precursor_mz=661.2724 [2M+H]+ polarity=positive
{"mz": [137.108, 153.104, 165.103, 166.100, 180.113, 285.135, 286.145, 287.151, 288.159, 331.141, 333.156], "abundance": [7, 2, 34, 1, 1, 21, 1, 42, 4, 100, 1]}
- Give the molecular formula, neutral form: C16H18N4O4
- Interpreted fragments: 287.151 C15H19N4O2+; 285.135 C15H17N4O2+; 165.103 C9H13N2O+; 137.108 C8H13N2+
- Connectivity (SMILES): CCc1n[nH]c(=O)c(CNC(=O)c2cc(C(=O)O)ccn2)c1CC
- Structure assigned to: 2-{[(5,6-diethyl-3-oxo-2,3-dihydropyridazin-4-yl)methyl]carbamoyl}pyridine-4-carboxylic acid
- Instrument: Bruker timsTOF Pro 2
- Energy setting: 20/40/60 eV combined
- Collision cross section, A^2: 257.4
